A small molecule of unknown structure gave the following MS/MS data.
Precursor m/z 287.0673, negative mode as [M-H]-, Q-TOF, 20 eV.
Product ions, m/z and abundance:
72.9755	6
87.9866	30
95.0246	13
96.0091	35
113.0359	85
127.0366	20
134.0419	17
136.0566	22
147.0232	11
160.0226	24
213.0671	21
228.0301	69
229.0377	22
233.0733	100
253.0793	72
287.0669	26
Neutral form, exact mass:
288.0744
What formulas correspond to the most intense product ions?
229.0377 C10H9F2NOS-; 228.0301 C10H8F2NOS-; 87.9866 C2H2NOS-
Lost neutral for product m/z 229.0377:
C2H4NO
Which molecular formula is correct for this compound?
C12H14F2N2O2S
Total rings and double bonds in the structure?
6
Top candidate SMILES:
NC(=O)CSCC(=O)NCCc1cccc(F)c1F
